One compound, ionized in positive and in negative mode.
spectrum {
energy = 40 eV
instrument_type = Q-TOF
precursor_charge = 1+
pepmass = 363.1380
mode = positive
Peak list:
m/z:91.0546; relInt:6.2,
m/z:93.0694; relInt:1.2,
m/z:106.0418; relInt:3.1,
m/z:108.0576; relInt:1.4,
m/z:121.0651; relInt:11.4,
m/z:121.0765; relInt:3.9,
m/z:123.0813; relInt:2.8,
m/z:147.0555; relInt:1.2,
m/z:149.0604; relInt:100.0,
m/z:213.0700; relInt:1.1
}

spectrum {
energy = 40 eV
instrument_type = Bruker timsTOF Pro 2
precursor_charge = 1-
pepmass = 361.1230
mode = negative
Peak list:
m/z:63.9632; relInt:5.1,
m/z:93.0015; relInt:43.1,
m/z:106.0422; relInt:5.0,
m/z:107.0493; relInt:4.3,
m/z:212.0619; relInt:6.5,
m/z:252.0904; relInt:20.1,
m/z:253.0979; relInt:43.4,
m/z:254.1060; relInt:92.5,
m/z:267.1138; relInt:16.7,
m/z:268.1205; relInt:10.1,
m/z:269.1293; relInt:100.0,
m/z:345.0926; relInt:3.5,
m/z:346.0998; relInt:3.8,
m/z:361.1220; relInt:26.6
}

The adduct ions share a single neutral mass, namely 362.1307 from 363.1380 as [M+H]+, 362.1303 from 361.1230 as [M-H]-.
Which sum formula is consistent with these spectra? C18H22N2O4S
For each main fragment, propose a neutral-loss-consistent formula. from the [M+H]+ precursor, 149.0604 C9H9O2+, 121.0765 C7H9N2+, 121.0651 C8H9O+, 106.0418 C7H6O+, 91.0546 C7H7+
Please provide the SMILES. CCS(=O)(=O)Nc1ccc(NC(=O)c2ccc(C)c(OC)c2)cc1C
What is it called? N-(4-ethanesulfonamido-3-methylphenyl)-3-methoxy-4-methylbenzamide
